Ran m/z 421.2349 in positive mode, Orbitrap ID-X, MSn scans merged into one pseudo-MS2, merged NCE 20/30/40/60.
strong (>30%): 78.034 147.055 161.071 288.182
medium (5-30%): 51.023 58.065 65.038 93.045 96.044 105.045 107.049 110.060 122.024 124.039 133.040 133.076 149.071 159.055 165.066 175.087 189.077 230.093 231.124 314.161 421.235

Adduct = [M+H]+
Fragments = 314.161 C16H20N5O2+, 288.182 C15H22N5O+, 161.071 C9H9N2O+, 147.055 C8H7N2O+, 78.034 C5H4N+
Formula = C23H28N6O2
Name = N-BENZYL-4-{3-[3-(PROPAN-2-YL)-1,2,4-OXADIAZOL-5-YL]PYRIDIN-2-YL}-1,4-DIAZEPANE-1-CARBOXAMIDE
Smiles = o1nc(C(C)C)nc1-c1cccnc1N1CCCN(C(=O)NCc2ccccc2)CC1
